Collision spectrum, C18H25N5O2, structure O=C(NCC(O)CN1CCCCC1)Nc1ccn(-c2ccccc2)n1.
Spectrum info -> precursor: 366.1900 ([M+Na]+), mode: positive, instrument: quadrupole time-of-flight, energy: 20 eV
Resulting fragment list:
96.0425=125 C3H7NNaO+;181.0911=67;181.1320=1000 C8H18N2NaO+;208.0492=116 C10H7N3NaO+;209.0578=43;366.1906=570 C18H25N5NaO2+
Ion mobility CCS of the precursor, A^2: 197.6
